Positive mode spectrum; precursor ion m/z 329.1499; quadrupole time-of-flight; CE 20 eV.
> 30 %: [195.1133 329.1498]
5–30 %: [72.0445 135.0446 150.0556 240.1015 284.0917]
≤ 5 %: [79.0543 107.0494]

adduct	[M+H]+
candidate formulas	C18H20N2O4 (+1.0 ppm), C15H21FN2O5 (-2.5 ppm), C15H24ClF3O2 (+2.8 ppm), C15H27ClF2OS (-4.0 ppm); 51 CHNOPSFCl formulas within 10 ppm
formula	C18H20N2O4
groups	amide; methoxy; benzene ring; furan
smiles	COc1cc(C(=O)N(C)C)ccc1NC(=O)C1CC1c1ccco1
